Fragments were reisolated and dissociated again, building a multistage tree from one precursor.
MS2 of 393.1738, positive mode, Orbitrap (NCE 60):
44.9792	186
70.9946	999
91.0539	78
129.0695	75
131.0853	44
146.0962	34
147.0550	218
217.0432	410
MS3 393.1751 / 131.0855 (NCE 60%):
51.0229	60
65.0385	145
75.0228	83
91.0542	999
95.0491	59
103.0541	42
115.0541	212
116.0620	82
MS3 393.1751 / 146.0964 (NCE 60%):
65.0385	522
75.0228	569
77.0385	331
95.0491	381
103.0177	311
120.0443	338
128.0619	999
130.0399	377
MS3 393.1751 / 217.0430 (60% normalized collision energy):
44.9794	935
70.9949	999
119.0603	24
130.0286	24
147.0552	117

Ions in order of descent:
C22H25N4OS+, minus C12H14N4OS gives C10H11+
C22H25N4OS+, minus C12H13N3OS gives C10H12N+
C22H25N4OS+, minus C11H16N2 gives C11H9N2OS+
- which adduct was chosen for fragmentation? [M+H]+
- MolecularFormula: C22H24N4OS
- SMILES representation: c1cccc(C2CN(Cc3csc(-c4ccc(C(N)=O)cc4)n3)CC2CN)c1
